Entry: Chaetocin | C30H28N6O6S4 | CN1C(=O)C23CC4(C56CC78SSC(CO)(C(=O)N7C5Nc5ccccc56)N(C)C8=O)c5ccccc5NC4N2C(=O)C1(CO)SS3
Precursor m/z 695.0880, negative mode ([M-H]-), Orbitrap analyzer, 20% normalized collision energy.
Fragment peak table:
282.088 (100) 284.049 (50) 252.077 (49) 284.104 (24) 348.047 (21) 567.198 (21) 153.030 (11) 76.952 (10) 549.188 (7) 218.057 (6) 283.042 (6) 280.073 (6) 519.177 (6) 167.046 (5) 631.139 (4) 266.093 (3) 282.033 (3) 537.191 (3)
